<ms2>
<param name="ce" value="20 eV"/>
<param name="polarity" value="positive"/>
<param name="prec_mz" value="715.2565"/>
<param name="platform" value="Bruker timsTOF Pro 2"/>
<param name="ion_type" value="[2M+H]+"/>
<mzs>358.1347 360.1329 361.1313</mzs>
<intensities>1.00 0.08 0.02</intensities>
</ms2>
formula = C17H19N5O2S
precursor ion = C34H39N10O4S2+
